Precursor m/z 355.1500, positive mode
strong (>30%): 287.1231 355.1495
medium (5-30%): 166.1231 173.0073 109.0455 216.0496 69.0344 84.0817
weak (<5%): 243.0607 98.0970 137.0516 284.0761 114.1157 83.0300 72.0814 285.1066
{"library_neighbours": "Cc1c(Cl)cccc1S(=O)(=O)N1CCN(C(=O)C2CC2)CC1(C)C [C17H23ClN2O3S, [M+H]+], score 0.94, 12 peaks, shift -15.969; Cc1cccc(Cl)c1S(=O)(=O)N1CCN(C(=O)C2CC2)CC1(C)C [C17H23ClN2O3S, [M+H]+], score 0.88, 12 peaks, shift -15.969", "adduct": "[M+H]+", "formula": "C17H23FN2O3S", "smiles": "c1(F)cccc(C)c1S(=O)(=O)N1CCN(C(=O)C2CC2)CC1(C)C", "instrument": "Bruker timsTOF Pro 2", "collision_energy": "20/40/60 eV combined", "ccs": "178.5"}
